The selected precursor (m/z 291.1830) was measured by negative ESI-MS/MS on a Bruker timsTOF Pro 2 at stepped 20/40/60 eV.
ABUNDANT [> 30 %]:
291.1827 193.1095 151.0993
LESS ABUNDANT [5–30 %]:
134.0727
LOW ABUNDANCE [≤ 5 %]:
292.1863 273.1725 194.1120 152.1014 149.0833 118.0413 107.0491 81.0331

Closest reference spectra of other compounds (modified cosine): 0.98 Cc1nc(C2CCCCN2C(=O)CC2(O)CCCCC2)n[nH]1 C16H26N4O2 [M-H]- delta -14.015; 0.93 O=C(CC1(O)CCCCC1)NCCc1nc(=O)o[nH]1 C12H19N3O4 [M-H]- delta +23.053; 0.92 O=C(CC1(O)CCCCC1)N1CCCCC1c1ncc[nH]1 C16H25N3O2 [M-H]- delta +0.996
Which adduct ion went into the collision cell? [M-H]-
If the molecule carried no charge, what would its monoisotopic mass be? 292.1899
Formula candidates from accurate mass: C8H24N10S (-1.1 ppm), C15H24N4O2 (+1.2 ppm), C10H25ClN8 (+4.1 ppm), C14H28O6 (+5.8 ppm); 10 CHNOPSFCl formulas within 10 ppm
What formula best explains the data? C15H24N4O2
What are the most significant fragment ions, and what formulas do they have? 193.1095 C9H13N4O-, 151.0993 C7H11N4-, 134.0727 C7H8N3-, 118.0413 C6H4N3-, 107.0491 C7H7O-
Molecular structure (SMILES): O=C(CC1(O)CCCCC1)N1CCCCC1c1nc[nH]n1
